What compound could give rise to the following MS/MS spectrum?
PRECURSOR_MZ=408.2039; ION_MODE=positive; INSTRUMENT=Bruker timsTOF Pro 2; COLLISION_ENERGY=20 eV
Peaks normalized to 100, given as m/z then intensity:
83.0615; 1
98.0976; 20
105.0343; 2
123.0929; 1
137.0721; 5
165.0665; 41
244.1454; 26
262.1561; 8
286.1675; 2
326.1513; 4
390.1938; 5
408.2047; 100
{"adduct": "[M+H]+", "formula": "C22H25N5O3", "smiles": "O=C(CCc1nc(C2CC2)no1)N1CCCCCC1c1noc(-c2ccccc2)n1", "name": "3-(3-cyclopropyl-1,2,4-oxadiazol-5-yl)-1-[2-(5-phenyl-1,2,4-oxadiazol-3-yl)azepan-1-yl]propan-1-one"}
